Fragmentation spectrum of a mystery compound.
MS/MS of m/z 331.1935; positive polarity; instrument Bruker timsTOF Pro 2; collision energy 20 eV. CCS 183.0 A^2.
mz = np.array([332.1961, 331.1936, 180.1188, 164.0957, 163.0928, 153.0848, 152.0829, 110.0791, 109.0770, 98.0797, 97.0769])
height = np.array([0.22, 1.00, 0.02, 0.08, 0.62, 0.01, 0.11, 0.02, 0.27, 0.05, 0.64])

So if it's [M+H]+, the molecule itself is 331.1935 - 1.0073 = 330.1862 Da.
Exam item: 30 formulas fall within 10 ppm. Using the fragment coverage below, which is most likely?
C15H24F2N4O2 -1.5 ppm, 87%
C18H23FN4O +1.9 ppm, 86%
C10H22N10O3 -4.3 ppm, 86%
C11H20F2N10 +6.6 ppm, 87%
C13H26N6O2S +7.4 ppm, 86%
The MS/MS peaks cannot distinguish C18H23FN4O from C11H20F2N10. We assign C18H23FN4O (+1.9 ppm error, RDBE 9).
Diagnostic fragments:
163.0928 C11H12F+, loss of C7H12N4O
152.0829 C7H10N3O+, loss of C11H14FN
97.0769 C5H9N2+, loss of C13H15FN2O
Assign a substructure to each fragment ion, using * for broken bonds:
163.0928 *C(c1ccc(F)c(C)c1)C1CC1
152.0829 *C(=O)NCc1cnn(C)c1C
97.0769 *c1cnn(C)c1C
Annotation: Cc1cc(C(NC(=O)NCc2cnn(C)c2C)C2CC2)ccc1F, C18H23FN4O
